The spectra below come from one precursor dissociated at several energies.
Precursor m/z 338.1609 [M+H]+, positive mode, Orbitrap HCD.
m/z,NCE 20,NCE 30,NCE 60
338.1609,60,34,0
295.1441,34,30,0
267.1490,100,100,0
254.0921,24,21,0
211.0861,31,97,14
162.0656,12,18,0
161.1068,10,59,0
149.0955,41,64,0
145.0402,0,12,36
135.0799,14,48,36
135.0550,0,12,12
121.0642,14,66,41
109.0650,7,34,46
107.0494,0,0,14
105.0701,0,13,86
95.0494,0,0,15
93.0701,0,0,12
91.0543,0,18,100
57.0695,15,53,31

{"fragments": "149.0955 C10H13O+; 135.0799 C9H11O+; 107.0494 C7H7O+; 105.0701 C8H9+; 95.0494 C6H7O+; 57.0695 C4H9+", "formula": "C18H19N5O2", "smiles": "c1cc(Oc2nnnn2-c2ccc(C(N)=O)cc2)ccc1C(C)(C)C"}
